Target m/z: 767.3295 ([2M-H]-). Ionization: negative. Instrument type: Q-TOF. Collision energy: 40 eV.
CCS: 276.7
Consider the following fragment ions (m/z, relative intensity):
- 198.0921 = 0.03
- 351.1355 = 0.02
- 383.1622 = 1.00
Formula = C21H24N2O5
Fragments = 383.1622 C21H23N2O5-
Smiles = COC1(CNC(=O)c2cccn(Cc3cccc(C)c3)c2=O)CC(C(=O)O)C1
